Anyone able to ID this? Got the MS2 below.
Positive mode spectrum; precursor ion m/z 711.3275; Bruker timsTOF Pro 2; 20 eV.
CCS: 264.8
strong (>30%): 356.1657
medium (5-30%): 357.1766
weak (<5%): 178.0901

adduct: [2M+H]+
neutral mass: 355.1595
precursor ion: C36H47F4N2O8+
formula: C18H23F2NO4
smiles: CCOc1cccc(CNC(=O)C2CC23CCOCC3)c1OC(F)F
